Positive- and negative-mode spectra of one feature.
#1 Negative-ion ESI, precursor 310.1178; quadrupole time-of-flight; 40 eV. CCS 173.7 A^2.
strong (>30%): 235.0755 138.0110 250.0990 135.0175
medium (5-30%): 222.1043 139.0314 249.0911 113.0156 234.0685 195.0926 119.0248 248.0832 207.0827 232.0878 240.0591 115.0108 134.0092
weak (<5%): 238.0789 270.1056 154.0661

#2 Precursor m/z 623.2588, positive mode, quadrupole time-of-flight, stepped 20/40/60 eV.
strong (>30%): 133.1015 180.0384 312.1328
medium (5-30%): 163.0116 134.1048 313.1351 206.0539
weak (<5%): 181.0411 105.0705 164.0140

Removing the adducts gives 311.1251 from 310.1178 as [M-H]-, 311.1258 from 623.2588 as [2M+H]+.
Chemical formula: C15H16F3N3O
Major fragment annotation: from the [2M+H]+ precursor, 206.0539 C7H7F3N3O+; 180.0384 C5H5F3N3O+; 163.0116 C5H2F3N2O+; 133.1015 C10H13+
Known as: N-[1-(2,3-dimethylphenyl)ethyl]-5-(trifluoromethyl)-1H-imidazole-4-carboxamide
Proposed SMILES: Cc1cccc(C(C)NC(=O)c2nc[nH]c2C(F)(F)F)c1C
